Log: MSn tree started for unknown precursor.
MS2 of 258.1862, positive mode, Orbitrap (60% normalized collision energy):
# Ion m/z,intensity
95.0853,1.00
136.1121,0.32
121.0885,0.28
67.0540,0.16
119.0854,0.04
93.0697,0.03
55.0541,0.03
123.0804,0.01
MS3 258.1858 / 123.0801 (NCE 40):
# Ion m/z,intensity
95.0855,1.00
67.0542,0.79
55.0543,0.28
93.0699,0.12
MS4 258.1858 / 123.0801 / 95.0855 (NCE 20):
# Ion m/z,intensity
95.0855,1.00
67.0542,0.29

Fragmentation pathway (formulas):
C17H24NO+, minus C9H13N gives C8H11O+, minus CO gives C7H11+
Question: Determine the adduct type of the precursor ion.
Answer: [M+H]+
Question: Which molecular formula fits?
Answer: C17H23NO
Question: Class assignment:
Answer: Lipids and lipid-like molecules > Prenol lipids > Monoterpenoids
Question: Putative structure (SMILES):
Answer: Cc1cc(C)c(NC(=O)C2CC3CCC2C3)c(C)c1
